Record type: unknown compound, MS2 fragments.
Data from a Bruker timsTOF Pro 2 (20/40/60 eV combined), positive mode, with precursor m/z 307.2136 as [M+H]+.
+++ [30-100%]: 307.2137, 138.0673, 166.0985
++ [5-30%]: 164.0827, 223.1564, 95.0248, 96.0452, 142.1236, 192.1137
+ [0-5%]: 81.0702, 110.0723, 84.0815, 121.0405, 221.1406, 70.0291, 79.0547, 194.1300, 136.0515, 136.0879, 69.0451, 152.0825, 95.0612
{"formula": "C16H26N4O2", "smiles": "CCOc1ccnc(N2CCN(CCC3CCCO3)CC2)n1", "name": "4-ethoxy-2-{4-[2-(oxolan-2-yl)ethyl]piperazin-1-yl}pyrimidine"}
